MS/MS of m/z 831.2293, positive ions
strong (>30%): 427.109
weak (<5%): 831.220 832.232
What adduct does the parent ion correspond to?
[2M+Na]+
What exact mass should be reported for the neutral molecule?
404.1195
Proposed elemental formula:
C23H20N2O3S
Which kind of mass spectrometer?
Bruker timsTOF Pro 2
Collision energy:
20 eV
Collision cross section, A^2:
279.0
